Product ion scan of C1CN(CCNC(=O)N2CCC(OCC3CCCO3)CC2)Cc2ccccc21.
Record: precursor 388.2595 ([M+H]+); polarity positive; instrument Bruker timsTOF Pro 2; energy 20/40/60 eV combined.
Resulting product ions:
203.1186;100%, 388.2606;66%, 255.1710;58%, 99.0559;51%, 186.1494;50%, 153.1027;25%, 84.0815;11%, 119.0861;8%, 125.0714;7%, 160.1127;3%, 110.0606;3%
